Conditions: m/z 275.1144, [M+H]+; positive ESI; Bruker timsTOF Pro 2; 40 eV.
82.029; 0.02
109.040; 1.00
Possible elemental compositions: C13H14N4O3 (+1.9 ppm), C10H15FN4O4 (-2.2 ppm), C10H21ClF2N2S (-3.9 ppm), C8H20FN2O5P (-8.3 ppm), C8H20F2N4S2 (-9.6 ppm); 27 CHNOPSFCl formulas within 10 ppm. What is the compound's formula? C13H14N4O3. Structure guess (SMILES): Cn1cc(C(=O)Nc2ccc(OCC(N)=O)cc2)cn1. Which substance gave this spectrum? N-[4-(carbamoylmethoxy)phenyl]-1-methyl-1H-pyrazole-4-carboxamide.
